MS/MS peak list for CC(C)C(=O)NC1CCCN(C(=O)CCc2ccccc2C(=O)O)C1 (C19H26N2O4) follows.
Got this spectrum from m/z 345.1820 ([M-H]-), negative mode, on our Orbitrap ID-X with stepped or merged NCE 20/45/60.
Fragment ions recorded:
41.998:41 / 86.061:416 / 92.050:21 / 131.050:108 / 164.051:20 /
167.118:175 / 169.134:999 / 301.192:36 / 327.171:32 / 345.182:521
